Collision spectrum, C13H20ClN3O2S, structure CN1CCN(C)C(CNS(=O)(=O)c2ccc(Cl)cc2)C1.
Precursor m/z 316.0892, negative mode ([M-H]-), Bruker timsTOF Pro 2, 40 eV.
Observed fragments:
mz = [111.001,126.011,126.993,174.962,316.090]
RelativeIntensity = [151,68,34,999,200]
ion = ["C6H4Cl-","","","C6H4ClO2S-","C13H19ClN3O2S-"]
CCS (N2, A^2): 175.1
